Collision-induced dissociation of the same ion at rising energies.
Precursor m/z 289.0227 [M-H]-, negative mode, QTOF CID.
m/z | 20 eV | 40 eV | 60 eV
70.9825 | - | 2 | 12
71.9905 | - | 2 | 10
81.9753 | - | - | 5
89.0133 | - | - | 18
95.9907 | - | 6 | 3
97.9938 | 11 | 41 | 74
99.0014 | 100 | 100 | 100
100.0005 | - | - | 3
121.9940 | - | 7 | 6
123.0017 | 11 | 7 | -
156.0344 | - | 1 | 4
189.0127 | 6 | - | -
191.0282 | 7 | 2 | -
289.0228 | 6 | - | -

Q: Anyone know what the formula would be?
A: C12H10N4OS2
Q: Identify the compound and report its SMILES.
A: N#Cc1ccsc1N1CCC(Sc2ncc[nH]2)C1=O
